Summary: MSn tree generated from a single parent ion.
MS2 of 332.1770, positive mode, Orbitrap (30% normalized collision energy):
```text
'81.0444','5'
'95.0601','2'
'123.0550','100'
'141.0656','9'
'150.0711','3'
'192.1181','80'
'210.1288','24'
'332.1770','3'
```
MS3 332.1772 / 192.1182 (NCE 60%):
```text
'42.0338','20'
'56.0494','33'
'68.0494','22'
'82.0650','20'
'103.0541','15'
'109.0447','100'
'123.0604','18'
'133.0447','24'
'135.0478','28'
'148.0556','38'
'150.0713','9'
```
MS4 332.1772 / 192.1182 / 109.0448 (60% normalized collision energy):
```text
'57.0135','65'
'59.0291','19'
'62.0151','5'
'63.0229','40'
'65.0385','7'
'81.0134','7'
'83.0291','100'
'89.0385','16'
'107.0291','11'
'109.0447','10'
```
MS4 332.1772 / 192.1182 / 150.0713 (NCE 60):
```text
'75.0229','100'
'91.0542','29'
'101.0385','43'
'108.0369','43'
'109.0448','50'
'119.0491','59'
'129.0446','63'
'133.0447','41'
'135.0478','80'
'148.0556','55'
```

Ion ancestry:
C18H23FN3O2+, minus C6H8N2O2 gives C12H15FN+, minus C5H9N gives C7H6F+
C18H23FN3O2+, minus C6H8N2O2 gives C12H15FN+, minus C3H6 gives C9H9FN+
Fragmented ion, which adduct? [M+H]+
What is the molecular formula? C18H22FN3O2
Which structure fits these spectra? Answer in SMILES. O=C(CCc1cnc[nH]1)N1CCC(O)(Cc2ccccc2F)CC1
